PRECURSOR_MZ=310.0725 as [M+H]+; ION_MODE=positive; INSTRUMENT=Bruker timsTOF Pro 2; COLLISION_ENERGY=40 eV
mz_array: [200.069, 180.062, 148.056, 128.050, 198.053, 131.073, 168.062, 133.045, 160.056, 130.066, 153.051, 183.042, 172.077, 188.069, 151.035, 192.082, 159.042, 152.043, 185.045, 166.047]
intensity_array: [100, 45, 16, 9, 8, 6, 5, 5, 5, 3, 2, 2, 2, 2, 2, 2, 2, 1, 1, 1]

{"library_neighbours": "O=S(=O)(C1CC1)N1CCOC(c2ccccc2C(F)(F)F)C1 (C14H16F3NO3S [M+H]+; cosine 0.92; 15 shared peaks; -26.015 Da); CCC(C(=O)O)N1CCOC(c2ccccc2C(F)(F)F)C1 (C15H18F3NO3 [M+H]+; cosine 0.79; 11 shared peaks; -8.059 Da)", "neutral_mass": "309.0646", "formula": "C12H14F3NO3S", "fragments": "200.069 C10H9F3N+, 198.053 C10H7F3N+, 180.062 C10H8F2N+, 168.062 C9H8F2N+, 133.045 C9H6F+, 131.073 C9H9N+, 130.066 C9H8N+", "smiles": "CS(=O)(=O)N1CCOC(c2ccccc2C(F)(F)F)C1", "name": "4-methanesulfonyl-2-[2-(trifluoromethyl)phenyl]morpholine"}
